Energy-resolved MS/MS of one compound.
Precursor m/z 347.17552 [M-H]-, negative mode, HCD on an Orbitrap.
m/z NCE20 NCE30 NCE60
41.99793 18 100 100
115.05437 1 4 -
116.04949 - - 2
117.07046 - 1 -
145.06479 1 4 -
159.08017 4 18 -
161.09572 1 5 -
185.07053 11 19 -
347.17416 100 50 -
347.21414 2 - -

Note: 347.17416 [C22H23N2O2-] is the top peak at low CE, replaced by 41.99793 [CNO-] once the energy is high.
FORMULA	C22H24N2O2
CLASS	Indoles
SMILES	O=C(NCCc1c[nH]c2ccccc12)C1(c2ccccc2)CCOCC1
